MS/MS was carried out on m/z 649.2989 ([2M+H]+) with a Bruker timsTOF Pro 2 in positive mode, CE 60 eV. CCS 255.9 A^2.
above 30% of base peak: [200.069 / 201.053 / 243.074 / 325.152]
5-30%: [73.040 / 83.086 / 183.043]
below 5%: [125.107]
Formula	C17H19F3N2O
Smiles	O=C(NCC#Cc1cccc(C(F)(F)F)c1)NC1CCCCC1
